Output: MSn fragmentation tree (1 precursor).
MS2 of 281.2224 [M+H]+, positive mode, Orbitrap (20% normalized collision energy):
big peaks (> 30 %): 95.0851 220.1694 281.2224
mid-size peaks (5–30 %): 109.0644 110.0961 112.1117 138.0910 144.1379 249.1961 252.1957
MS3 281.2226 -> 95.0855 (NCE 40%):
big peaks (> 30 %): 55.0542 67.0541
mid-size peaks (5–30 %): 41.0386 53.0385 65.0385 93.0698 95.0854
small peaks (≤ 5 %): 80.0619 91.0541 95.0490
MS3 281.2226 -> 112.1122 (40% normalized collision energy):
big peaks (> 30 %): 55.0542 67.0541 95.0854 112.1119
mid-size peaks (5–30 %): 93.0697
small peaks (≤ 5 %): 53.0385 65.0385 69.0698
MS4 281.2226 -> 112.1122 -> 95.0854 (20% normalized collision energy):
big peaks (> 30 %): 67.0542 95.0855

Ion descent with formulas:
C16H29N2O2+ -(C9H18N2O2)-> C7H11+
C16H29N2O2+ -(C9H15NO2)-> C7H14N+ -(H3N)-> C7H11+
{"formula": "C16H28N2O2", "smiles": "COC1CCC(CNC(=O)C2NCC23CCCC3)CC1"}
